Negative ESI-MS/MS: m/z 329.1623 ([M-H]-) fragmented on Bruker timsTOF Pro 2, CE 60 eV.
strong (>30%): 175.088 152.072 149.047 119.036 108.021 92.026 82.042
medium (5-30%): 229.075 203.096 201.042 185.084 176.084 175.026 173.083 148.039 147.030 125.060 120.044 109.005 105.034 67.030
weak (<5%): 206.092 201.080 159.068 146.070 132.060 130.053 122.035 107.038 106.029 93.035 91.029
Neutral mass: 330.1692. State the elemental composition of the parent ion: C17H21N4O3-. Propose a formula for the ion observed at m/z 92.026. C4H2N3-. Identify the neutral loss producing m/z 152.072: C9H11N3O. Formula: C17H22N4O3. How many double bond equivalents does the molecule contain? 9. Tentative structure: CC(C1CC1)n1nccc1NC(=O)c1coc(C2CCOCC2)n1.
